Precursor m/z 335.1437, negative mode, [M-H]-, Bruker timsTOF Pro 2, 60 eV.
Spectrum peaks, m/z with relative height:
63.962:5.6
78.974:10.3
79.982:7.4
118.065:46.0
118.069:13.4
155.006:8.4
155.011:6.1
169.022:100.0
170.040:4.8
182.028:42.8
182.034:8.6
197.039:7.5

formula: C17H24N2O3S
smiles: NS(=O)(=O)c1ccc(CCNC2C3CCOC3C23CCC3)cc1
